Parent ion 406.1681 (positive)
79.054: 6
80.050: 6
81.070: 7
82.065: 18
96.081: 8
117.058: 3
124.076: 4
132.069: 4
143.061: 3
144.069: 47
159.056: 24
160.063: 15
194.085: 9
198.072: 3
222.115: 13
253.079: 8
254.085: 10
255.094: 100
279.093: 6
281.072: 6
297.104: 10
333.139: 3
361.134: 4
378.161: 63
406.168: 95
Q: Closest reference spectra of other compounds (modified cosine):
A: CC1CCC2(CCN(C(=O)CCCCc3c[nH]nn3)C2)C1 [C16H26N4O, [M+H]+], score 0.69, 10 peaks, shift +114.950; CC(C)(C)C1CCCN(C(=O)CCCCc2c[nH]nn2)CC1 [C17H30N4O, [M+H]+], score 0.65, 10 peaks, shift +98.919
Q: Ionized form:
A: [M+H]+
Q: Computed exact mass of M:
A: 405.1601
Q: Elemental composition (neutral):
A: C22H20FN5O2
Q: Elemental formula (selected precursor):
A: C22H21FN5O2+
Q: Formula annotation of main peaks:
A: 255.094 C15H12FN2O+; 159.056 C9H7N2O+; 82.065 C5H8N+
Q: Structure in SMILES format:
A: O=C(CCCCc1c[nH]nn1)Nc1ccc(Oc2ccc(F)cc2)c2ccncc12
Q: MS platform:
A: Bruker timsTOF Pro 2
Q: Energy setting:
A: stepped 20/40/60 eV
Q: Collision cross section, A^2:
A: 197.6
